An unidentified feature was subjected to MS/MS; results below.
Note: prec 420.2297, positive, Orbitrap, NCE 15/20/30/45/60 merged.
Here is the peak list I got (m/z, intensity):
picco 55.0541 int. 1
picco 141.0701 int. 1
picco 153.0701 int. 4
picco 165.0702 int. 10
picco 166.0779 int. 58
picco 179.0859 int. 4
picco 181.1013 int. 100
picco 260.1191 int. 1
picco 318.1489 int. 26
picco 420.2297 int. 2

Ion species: [M+H]+
Monoisotopic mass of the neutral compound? 419.2209
Give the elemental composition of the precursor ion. C25H30N3O3+
Annotate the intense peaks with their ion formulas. 318.1489 C21H20NO2+, 181.1013 C14H13+, 166.0779 C13H10+
Formula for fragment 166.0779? C13H10+
Seeing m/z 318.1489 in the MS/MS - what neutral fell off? C4H10N2O
Give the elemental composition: C25H29N3O3
Unsaturation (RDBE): 13
Chemotaxonomic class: Biphenyls and derivatives
Substructures: amide; methoxy; secondary amine; benzene ring; pyridine
Can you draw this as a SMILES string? COc1nc(OCc2cccc(-c3ccccc3)c2C)ccc1CNCCNC(C)=O
